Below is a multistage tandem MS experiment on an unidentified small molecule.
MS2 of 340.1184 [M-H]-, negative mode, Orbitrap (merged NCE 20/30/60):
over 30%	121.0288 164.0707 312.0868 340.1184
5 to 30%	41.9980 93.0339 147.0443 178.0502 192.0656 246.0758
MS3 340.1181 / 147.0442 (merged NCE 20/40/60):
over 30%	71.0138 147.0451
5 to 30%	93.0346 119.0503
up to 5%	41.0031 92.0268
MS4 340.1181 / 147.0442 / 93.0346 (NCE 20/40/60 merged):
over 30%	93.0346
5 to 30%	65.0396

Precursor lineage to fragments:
C19H18NO5-, minus C10H11NO3 gives C9H7O2-, minus C3H2O gives C6H5O-
FORMULA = C19H19NO5
SMILES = COC(=O)c1ccc(C(=O)NCC2(O)CCOc3ccccc32)cc1
